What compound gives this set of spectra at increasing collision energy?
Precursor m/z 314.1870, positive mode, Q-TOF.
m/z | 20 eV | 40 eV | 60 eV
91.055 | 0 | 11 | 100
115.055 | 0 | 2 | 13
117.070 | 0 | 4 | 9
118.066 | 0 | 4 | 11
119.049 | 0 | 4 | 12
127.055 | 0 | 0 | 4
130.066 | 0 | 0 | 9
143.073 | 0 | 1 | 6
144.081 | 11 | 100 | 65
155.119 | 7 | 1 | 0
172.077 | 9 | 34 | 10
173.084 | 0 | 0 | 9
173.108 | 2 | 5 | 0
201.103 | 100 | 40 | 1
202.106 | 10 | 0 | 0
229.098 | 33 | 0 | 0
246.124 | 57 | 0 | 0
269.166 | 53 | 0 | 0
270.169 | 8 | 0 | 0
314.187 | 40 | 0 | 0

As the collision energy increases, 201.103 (C12H13N2O+) gives way to 91.055 (C7H7+) as the dominant ion.
ADDUCT: [M+H]+
FRAGMENTS: 269.166 C17H21N2O+; 246.124 C13H16N3O2+; 229.098 C13H13N2O2+; 201.103 C12H13N2O+; 172.077 C11H10NO+; 144.081 C10H10N+; 119.049 C8H7O+; 118.066 C8H8N+
FORMULA: C18H23N3O2
SMILES: Cc1ccc(-c2cc(CN(CC(N)=O)C3CCCC3)on2)cc1
